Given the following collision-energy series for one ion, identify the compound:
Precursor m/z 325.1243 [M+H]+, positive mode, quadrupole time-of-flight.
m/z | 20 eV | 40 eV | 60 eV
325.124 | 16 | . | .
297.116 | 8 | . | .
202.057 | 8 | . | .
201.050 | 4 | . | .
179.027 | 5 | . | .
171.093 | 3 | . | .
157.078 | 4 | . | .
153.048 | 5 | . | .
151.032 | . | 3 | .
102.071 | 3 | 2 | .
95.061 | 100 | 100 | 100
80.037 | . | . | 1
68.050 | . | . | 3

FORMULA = C13H17FN6OS
SMILES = Cn1nccc1CN1CC(F)CC1CNC(=O)c1cnns1
